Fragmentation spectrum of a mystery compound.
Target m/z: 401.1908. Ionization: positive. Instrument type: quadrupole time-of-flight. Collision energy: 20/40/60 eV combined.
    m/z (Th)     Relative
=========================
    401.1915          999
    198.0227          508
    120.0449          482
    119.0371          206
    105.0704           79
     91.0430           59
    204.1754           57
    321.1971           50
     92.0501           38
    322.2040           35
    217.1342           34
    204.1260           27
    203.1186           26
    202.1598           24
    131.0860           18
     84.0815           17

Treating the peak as [M+H]+ leaves a neutral of 401.1908 - 1.0073 = 400.1835 Da.
formula_candidates=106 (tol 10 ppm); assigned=C22H28N2O3S; error=+3.6 ppm; rdbe=10
Main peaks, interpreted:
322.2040 C21H26N2O+, loss of CH3O2S
321.1971 C21H25N2O+, loss of CH4O2S
204.1754 C14H22N+, loss of C8H7NO3S
198.0227 C8H8NO3S+, loss of C14H21N
120.0449 C7H6NO+, loss of C15H23NO2S
119.0371 C7H5NO+, loss of C15H24NO2S
105.0704 C8H9+, loss of C14H20N2O3S
92.0501 C6H6N+, loss of C16H23NO3S
91.0430 C6H5N+, loss of C16H24NO3S
Q: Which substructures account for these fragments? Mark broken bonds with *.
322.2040 *Nc1ccc(C(=O)N2CCC(CCc3ccc(C)cc3)CC2)cc1
321.1971 *Nc1ccc(C(=O)N2CCC(CCc3ccc(C)cc3)CC2)cc1
204.1754 *N1CCC(CCc2ccc(C)cc2)CC1
198.0227 *C(=O)c1ccc(NS(C)(=O)=O)cc1
It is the C22H28N2O3S compound drawn as N(c1ccc(C(=O)N2CCC(CCc3ccc(C)cc3)CC2)cc1)S(C)(=O)=O.
